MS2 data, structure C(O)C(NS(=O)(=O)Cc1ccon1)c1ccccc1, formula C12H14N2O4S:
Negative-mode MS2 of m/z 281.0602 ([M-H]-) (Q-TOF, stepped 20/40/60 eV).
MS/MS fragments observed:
high (above 30% of base peak) at m/z 82.0307 145.9920 187.0875.
mid (5-30%) at m/z 63.9636 64.9709 152.0179 200.0388 281.0609.
Ion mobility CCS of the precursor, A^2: 159.4
